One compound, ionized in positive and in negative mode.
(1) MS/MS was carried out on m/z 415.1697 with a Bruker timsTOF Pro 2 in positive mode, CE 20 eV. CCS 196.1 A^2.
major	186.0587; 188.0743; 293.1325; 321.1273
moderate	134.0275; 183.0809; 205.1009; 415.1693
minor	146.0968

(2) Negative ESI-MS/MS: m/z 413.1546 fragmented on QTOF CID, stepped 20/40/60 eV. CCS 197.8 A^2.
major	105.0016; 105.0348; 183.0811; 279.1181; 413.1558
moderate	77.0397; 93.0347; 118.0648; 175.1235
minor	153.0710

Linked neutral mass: 414.1624 from 415.1697 as [M+H]+, 414.1619 from 413.1546 as [M-H]-
{"formula": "C22H26N2O4S", "fragments": "from the [M-H]- precursor, 118.0648 C8H8N-, 105.0348 C7H5O-, 105.0016 C3H5O2S-, 93.0347 C6H5O-, 77.0397 C6H5-", "smiles": "C1(S(=O)(=O)N2CCC(NC(=O)C(Oc3ccccc3)c3ccccc3)CC2)CC1", "name": "N-[1-(cyclopropanesulfonyl)piperidin-4-yl]-2-phenoxy-2-phenylacetamide"}
